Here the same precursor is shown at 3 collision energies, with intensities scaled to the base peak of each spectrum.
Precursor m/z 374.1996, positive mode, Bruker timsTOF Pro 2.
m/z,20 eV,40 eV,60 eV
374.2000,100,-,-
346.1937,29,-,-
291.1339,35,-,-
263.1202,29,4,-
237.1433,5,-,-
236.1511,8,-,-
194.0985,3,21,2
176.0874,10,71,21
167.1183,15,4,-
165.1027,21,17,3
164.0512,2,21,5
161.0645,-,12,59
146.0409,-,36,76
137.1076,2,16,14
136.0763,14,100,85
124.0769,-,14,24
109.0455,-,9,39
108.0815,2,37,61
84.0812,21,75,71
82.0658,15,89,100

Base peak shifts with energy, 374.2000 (C19H25FN5O2+) first, then 82.0658 (C5H8N+) at the top of the ramp.
Q: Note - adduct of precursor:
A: [M+H]+
Q: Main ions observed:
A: 194.0985 C11H13FNO+, 176.0874 C11H11FN+, 164.0512 C9H7FNO+, 161.0645 C10H8FN+, 146.0409 C9H5FN+, 109.0455 C7H6F+, 84.0812 C5H10N+, 82.0658 C5H8N+
Q: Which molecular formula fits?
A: C19H24FN5O2
Q: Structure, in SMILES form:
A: Cc1c(C(=O)N2CCOC(c3ccccc3F)C2)nnn1C1CCNCC1
Q: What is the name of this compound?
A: 2-(2-fluorophenyl)-4-[5-methyl-1-(piperidin-4-yl)-1H-1,2,3-triazole-4-carbonyl]morpholine
